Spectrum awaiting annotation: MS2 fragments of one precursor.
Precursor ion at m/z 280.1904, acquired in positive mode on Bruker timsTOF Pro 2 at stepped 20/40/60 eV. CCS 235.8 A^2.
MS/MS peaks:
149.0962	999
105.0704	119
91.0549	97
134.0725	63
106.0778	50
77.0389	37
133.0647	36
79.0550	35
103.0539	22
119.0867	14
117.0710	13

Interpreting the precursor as [M+H]+ gives M = 280.1904 - 1.0073, i.e. 279.1831 Da.
Formula: C16H25NO3, -1.1 ppm, RDBE 5 (one of 9 candidates at 10 ppm).
MS2 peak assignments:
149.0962 C10H13O+, loss of C6H13NO2
134.0725 C9H10O+, loss of C7H16NO2
106.0778 C8H10+, loss of C8H16NO3
105.0704 C8H9+, loss of C8H17NO3
91.0549 C7H7+, loss of C9H19NO3; benzyl/tropylium
Proposed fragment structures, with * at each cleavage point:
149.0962 *Cc1cc(C)c(OC)c(C)c1
134.0725 *c1cc(C)c(OC)c(C)c1
106.0778 *c1cc(C)c(*)c(C)c1
105.0704 *c1cc(C)c(*)c(C)c1
Output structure COc1c(C)cc(CNCC2(O)CCOCC2)cc1C, formula C16H25NO3.
